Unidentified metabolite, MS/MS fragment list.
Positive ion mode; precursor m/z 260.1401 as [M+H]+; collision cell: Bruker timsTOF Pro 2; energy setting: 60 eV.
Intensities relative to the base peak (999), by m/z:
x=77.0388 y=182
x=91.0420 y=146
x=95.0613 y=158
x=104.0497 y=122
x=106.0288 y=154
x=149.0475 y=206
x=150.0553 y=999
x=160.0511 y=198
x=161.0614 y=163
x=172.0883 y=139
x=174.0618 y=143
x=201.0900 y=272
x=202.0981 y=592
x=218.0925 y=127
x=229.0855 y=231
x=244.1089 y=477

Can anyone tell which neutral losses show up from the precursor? C4H8O2 (C4H8O2) to 172.0883
Q: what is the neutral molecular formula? C14H17N3O2
Best-matching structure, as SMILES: COc1ccc(-c2nnc3n2CCCC3)c(OC)c1
